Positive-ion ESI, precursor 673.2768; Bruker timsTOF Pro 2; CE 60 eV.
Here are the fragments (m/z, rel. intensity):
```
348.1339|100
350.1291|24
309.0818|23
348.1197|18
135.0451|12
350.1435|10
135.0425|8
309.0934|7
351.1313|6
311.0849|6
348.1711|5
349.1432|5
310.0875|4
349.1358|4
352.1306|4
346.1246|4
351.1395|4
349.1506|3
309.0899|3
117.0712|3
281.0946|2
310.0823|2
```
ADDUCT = [2M+Na]+
NEUTRAL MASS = 325.1445
FORMULA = C17H24ClNO3
PRECURSOR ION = C34H48Cl2N2NaO6+
FRAGMENTS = 135.0451 C8H7O2+; 135.0425 C6H8NaO2+
NAME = 2-(2-chloro-4-hydroxyphenyl)-N-(2-cyclohexyl-2-hydroxypropyl)acetamide
SMILES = CC(O)(CNC(=O)Cc1ccc(O)cc1Cl)C1CCCCC1
